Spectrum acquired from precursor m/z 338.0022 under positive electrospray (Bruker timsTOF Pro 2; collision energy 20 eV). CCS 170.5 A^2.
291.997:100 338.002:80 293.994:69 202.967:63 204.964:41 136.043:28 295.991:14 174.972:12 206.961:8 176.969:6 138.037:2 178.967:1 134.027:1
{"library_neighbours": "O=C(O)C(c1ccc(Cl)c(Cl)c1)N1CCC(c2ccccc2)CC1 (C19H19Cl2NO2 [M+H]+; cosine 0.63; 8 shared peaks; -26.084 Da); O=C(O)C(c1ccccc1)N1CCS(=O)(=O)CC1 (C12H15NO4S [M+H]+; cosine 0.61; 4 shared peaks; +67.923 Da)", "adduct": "[M+H]+", "formula": "C12H13Cl2NO4S", "neutral_losses": "CH2O2 (formic acid (or H2O + CO)) to 291.997", "rdbe": "6", "groups": "carboxylic acid; sulfone; tertiary amine; benzene ring; aryl chloride", "smiles": "O=C(O)C(c1cccc(Cl)c1Cl)N1CCS(=O)(=O)CC1"}
